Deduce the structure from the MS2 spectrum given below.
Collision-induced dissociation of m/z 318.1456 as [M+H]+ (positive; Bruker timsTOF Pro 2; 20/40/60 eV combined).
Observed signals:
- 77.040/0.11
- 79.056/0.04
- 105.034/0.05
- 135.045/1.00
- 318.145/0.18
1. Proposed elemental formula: C16H19N3O4
2. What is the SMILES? Cc1nnc(C2CN(Cc3cccc4c3OCO4)CC(C)O2)o1
